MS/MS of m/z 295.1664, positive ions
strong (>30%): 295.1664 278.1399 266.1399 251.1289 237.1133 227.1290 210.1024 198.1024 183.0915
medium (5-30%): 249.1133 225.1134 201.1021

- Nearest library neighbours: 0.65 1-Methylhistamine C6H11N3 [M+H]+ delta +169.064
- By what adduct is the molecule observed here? [M+H]+
- Suggest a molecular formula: C16H18N6
- Label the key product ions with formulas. 278.1399 C16H16N5+, 266.1399 C15H16N5+, 183.0915 C12H11N2+
- Can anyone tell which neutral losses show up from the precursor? H3N (ammonia) to 278.1399
- Identify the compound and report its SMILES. n1ccc(-c2ccc(CN)c(C)c2)nc1Nc1cnn(C)c1
- MS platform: Orbitrap ID-X
- Energy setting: NCE 45%
